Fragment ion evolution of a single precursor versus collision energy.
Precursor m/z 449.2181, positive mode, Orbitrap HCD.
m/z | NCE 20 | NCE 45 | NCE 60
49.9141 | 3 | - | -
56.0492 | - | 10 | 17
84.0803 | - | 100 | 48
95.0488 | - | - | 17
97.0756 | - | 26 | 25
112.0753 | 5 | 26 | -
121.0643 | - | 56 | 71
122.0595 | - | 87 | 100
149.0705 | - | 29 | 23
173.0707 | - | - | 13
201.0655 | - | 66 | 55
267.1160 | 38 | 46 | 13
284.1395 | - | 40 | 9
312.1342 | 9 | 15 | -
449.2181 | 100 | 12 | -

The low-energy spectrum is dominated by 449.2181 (C25H29N4O4+), the high-energy spectrum by 122.0595 (C7H8NO+).
adduct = [M+H]+
formula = C25H28N4O4
name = 1-[1-(4-METHOXYPHENYL)-6-OXO-1,6-DIHYDROPYRIDAZIN-3-YL]-N-[(3-METHOXYPHENYL)METHYL]PIPERIDINE-3-CARBOXAMIDE
smiles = COc1ccc(-n2nc(N3CCCC(C(=O)NCc4cccc(OC)c4)C3)ccc2=O)cc1
